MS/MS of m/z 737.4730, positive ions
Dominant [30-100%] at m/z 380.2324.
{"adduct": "[2M+Na]+", "formula": "C21H31N3O2", "precursor_ion": "C42H62N6NaO4+", "instrument": "Bruker timsTOF Pro 2", "collision_energy": "20 eV", "ccs": "274.9"}
